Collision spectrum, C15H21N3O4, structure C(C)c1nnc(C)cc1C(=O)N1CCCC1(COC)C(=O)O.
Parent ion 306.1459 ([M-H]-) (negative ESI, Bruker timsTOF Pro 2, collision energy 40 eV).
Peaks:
121.077(0.42) 145.077(0.14) 174.103(0.10) 200.082(0.11) 200.119(0.15) 202.135(1.00) 228.114(0.25) 230.130(0.11)
Ion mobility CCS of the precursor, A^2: 169.3
